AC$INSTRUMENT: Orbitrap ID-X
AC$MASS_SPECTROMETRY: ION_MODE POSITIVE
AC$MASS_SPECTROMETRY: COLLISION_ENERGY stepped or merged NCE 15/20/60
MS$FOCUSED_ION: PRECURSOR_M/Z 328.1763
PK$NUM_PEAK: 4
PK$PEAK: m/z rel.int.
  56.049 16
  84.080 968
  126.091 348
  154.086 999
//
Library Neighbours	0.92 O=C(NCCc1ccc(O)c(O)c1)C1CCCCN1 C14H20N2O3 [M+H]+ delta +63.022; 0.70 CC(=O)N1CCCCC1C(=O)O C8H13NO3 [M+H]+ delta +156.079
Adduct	[M+H]+
Candidate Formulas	C17H29NOS2 (-0.1 ppm), C17H21N5O2 (-1.5 ppm), C14H27F2NO3S (+3.2 ppm), C11H27Cl2N7 (-4.5 ppm), C10H26FN7S2 (+4.6 ppm); 14 CHNOPSFCl formulas within 5 ppm
Formula	C17H21N5O2
Diagnostic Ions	84.080 = tetrahydropyridinium (piperidine type)
Groups	amide; benzene ring; piperidine
Smiles	CC(=O)N1CCCCC1C(=O)NCc1cccc(-n2cncn2)c1
Name	1-acetyl-N-{[3-(1H-1,2,4-triazol-1-yl)phenyl]methyl}piperidine-2-carboxamide
